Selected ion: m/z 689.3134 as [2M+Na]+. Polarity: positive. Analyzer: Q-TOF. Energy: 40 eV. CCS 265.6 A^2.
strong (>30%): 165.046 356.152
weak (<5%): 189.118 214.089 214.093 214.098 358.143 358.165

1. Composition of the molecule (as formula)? C16H23N5OS
2. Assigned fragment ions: 356.152 C16H23N5NaOS+; 165.046 C6H10N2NaS+
3. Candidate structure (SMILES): Cc1cnc(CCNC(=O)Nc2ccnn2C2CCCCC2)s1
